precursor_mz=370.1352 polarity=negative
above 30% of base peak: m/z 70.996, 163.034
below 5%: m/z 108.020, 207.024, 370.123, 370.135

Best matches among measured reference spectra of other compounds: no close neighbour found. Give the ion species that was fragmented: [M-H]-. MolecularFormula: C18H21N5O2S. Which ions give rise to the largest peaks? 163.034 C8H7N2S-, 108.020 C4H2N3O-. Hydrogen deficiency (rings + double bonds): 11. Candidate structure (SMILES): Cc1nc(-n2cccc2)sc1C(=O)Nc1cnn(CC2CCCCO2)c1. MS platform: Orbitrap ID-X. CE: NCE 30.
